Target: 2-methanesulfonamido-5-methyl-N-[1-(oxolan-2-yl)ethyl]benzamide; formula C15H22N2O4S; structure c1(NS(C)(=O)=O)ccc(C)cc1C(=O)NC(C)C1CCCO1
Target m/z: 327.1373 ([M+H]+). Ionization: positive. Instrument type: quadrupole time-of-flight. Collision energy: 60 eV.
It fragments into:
77.0394;14 [C6H5+], 78.0471;10 [C6H6+], 79.0548;7 [C6H7+], 91.0549;12 [C7H7+], 104.0502;83 [C7H6N+], 105.0345;12 [C7H5O+], 106.0422;24 [C7H6O+], 106.0661;44 [C7H8N+], 118.0660;61 [C8H8N+], 133.0530;100 [C8H7NO+], 134.0605;91 [C8H8NO+], 145.0767;5 [C9H9N2+]
Ion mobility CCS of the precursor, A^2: 171.3
